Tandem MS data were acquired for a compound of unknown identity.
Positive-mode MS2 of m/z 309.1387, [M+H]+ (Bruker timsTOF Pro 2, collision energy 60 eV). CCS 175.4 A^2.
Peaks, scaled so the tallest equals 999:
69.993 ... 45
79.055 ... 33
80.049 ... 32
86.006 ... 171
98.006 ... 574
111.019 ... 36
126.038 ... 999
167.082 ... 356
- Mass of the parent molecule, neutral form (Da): 308.1307
- Annotation, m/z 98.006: C4H4NS+
- Formula: C14H20N4O2S
- Calc. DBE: 7
- Translate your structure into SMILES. CCC(NC(=O)Nc1cc(C(C)(C)C)on1)c1nccs1
- Annotated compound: 3-(5-tert-butyl-1,2-oxazol-3-yl)-1-[1-(1,3-thiazol-2-yl)propyl]urea
